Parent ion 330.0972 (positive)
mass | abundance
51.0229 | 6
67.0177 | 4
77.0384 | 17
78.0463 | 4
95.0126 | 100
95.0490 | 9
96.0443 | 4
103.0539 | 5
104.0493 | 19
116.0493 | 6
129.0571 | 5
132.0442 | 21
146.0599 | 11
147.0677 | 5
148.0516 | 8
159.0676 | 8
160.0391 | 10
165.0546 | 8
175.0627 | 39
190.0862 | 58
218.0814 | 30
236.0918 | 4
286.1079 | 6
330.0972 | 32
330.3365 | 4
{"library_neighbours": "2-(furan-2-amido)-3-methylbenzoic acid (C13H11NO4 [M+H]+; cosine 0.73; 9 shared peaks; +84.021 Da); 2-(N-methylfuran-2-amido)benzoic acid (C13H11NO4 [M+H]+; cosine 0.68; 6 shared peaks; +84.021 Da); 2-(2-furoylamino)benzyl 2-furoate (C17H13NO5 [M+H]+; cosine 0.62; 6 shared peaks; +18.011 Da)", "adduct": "[M+H]+", "neutral_mass": "329.0899", "candidate_formulas": "C17H15NO6 (0.0 ppm), C11H21Cl2N3O4 (-3.0 ppm), C11H16N5O5P (+3.1 ppm), C16H10F3N5 (+3.3 ppm), C10H17F6NO2S (+4.6 ppm); 34 CHNOPSFCl formulas within 5 ppm", "formula": "C17H15NO6", "fragments": "190.0862 C11H12NO2+, 175.0627 C10H9NO2+, 95.0126 C5H3O2+", "groups": "ester; methoxy; benzene ring; furan", "smiles": "COc1ccc(-c2cc(COC(=O)c3ccco3)no2)cc1OC", "instrument": "Orbitrap ID-X, MSn scans merged into one pseudo-MS2", "collision_energy": "stepped or merged NCE 20/30/40/60"}
